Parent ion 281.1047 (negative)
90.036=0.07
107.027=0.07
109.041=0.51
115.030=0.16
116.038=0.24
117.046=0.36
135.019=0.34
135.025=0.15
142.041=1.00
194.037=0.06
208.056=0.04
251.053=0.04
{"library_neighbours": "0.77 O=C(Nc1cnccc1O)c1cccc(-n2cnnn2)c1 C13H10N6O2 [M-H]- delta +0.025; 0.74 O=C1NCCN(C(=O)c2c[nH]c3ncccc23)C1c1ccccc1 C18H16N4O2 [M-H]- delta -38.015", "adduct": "[M-H]-", "neutral_mass": "282.1117", "formula": "C15H14N4O2", "fragments": "142.041 C8H4N3-; 135.019 C6H3N2O2-; 117.046 C7H5N2-; 116.038 C7H4N2-; 115.030 C7H3N2-; 109.041 C5H5N2O-; 90.036 C6H4N-", "groups": "amide; benzene ring; pyridine; pyrazole", "smiles": "C(=O)(Nc1cccnc1OCC)c1cccc2cn[nH]c12", "name": "N-(2-ethoxypyridin-3-yl)-1H-indazole-7-carboxamide", "instrument": "Bruker timsTOF Pro 2", "collision_energy": "60 eV", "ccs": "162.6"}
